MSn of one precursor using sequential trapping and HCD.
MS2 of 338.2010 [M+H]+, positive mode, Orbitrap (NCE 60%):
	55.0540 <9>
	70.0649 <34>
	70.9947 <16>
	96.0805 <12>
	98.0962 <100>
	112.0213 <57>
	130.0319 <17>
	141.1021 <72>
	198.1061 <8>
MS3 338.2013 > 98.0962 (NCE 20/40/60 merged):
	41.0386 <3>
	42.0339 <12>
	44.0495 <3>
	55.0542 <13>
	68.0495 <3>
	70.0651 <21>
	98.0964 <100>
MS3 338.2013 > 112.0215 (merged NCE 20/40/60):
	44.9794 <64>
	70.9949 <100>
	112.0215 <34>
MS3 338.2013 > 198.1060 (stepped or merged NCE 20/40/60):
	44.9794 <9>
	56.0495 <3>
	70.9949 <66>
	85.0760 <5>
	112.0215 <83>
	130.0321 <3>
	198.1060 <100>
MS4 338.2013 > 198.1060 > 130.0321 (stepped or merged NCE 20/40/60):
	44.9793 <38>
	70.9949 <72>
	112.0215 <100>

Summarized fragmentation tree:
C16H28N5OS+ -(C10H16N4OS)-> C6H12N+
C16H28N5OS+ -(C11H22N4O)-> C5H6NS+
C16H28N5OS+ -(C7H12N2O)-> C9H16N3S+
Top-ranked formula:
C16H27N5OS
Structure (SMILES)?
Cc1nc(CN2CCN(C(=O)NC3CCN(C)CC3)CC2)cs1
